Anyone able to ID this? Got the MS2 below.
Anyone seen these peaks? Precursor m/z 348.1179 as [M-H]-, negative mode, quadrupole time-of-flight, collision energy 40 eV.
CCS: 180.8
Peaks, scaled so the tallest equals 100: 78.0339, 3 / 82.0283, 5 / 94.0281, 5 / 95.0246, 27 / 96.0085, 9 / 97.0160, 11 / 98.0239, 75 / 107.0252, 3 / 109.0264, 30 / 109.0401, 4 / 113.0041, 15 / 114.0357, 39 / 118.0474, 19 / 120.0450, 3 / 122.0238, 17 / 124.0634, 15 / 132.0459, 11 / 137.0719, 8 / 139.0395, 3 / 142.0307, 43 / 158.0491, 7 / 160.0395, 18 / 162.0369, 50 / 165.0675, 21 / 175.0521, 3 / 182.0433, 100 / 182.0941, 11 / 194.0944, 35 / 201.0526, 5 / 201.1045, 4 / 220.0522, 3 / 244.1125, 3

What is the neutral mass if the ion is [M-H]-? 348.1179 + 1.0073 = 349.1252 Da.
Taking C14H18F3N3O4 from the 76 candidates at 10 ppm (+0.7 ppm error, RDBE 6).
Fragment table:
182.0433 C6H7F3NO2-, loss of C8H10N2O2
162.0369 C6H6F2NO2-, loss of C8H11FN2O2
142.0307 C6H5FNO2-, loss of C8H12F2N2O2
122.0238 C6H4NO2-, loss of C8H13F3N2O2
118.0474 C5H6F2N-, loss of C9H11FN2O4
113.0041 C5H2FO2-, loss of C9H15F2N3O2
109.0264 C4H4F3-, loss of C10H13N3O4
98.0239 C4H4NO2-, loss of C10H13F3N2O2
95.0246 C4H3N2O-, loss of C10H14F3NO3
Compound: (3S,4S)-1-{3-[3-(propan-2-yl)-1,2,4-oxadiazol-5-yl]propanoyl}-4-(trifluoromethyl)pyrrolidine-3-carboxylic acid. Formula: C14H18F3N3O4. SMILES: CC(C)c1noc(CCC(=O)N2CC(C(=O)O)C(C(F)(F)F)C2)n1.
